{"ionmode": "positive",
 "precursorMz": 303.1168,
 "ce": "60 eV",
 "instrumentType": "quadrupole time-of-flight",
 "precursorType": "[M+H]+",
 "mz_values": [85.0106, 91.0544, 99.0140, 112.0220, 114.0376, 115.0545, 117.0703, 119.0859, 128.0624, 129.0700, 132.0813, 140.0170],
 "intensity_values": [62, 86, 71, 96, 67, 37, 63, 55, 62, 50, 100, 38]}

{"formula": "C16H18N2O2S", "smiles": "CCc1ncsc1C(=O)N1CCc2ccccc2C1CO", "name": "[2-(4-ethyl-1,3-thiazole-5-carbonyl)-1,2,3,4-tetrahydroisoquinolin-1-yl]methanol"}
